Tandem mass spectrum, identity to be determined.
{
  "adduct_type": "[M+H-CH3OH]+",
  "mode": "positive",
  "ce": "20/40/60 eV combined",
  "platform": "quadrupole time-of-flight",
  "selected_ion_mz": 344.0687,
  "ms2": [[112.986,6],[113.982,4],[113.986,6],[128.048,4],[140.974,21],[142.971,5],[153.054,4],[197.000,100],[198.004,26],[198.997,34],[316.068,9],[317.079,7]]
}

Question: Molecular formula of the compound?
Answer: C19H18ClNO5
Question: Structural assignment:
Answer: COC(=O)C(Cc1ccccc1)NC(=O)c1cc(Cl)c2c(c1)OCCO2
